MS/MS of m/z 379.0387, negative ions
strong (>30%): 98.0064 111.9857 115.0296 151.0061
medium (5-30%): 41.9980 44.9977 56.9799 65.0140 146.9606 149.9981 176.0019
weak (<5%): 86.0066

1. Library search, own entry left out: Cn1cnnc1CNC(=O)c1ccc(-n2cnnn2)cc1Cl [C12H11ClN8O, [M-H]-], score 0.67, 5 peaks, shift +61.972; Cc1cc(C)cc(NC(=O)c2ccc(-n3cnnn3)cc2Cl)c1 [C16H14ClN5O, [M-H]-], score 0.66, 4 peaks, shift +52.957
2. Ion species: [M+HCOO]-
3. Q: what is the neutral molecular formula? C13H11ClN6OS
4. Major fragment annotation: 98.0064 C4H4NS-, 86.0066 C3H4NS-, 41.9980 CNO-
5. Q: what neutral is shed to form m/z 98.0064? C10H8ClN5O3
6. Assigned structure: Cc1ncc(CNC(=O)c2ccc(-n3cnnn3)cc2Cl)s1
7. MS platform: Orbitrap ID-X
8. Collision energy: NCE 60%
